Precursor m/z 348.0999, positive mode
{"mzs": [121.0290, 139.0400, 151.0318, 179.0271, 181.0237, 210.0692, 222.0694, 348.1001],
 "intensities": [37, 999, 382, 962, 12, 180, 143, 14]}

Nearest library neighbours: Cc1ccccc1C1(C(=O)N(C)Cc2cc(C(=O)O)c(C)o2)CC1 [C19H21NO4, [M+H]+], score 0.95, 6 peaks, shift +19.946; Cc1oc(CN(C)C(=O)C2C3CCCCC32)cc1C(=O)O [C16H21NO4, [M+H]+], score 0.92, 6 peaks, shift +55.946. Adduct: [M+H]+. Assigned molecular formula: C18H18ClNO4. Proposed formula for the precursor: C18H19ClNO4+. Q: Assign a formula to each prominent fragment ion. 222.0694 C12H13ClNO+, 210.0692 C11H13ClNO+, 179.0271 C10H8ClO+, 151.0318 C9H8Cl+, 139.0400 C7H7O3+. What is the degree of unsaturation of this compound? 10. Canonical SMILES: Cc1oc(CN(C)C(=O)C2(c3cccc(Cl)c3)CC2)cc1C(=O)O. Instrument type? Bruker timsTOF Pro 2. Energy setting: 20 eV. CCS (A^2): 181.8.
